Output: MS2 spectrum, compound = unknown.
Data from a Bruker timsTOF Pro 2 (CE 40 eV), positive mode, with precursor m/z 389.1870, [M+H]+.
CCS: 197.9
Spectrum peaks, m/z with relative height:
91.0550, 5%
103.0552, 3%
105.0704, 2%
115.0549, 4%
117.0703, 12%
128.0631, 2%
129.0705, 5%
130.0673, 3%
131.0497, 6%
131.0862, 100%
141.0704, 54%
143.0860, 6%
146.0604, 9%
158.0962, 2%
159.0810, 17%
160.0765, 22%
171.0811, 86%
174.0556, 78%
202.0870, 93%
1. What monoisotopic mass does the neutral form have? 388.1787
2. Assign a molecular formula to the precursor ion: C24H25N2O3+
3. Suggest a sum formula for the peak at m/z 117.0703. C9H9+
4. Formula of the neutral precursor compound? C24H24N2O3
5. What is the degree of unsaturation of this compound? 14
6. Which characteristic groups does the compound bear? methoxy; urea; benzene ring; pyrrolidine
7. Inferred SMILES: COc1ccc2ccccc2c1CNC(=O)N1CCC2(C1)OCc1ccccc12
